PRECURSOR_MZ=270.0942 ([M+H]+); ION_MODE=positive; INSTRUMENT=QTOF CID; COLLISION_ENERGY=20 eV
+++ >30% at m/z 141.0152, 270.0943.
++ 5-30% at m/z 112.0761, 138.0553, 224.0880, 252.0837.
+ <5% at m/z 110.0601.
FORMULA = C13H13F2NO3
NAME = 1-(2,6-difluorobenzoyl)-2-methylpyrrolidine-3-carboxylic acid
SMILES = CC1C(C(=O)O)CCN1C(=O)c1c(F)cccc1F
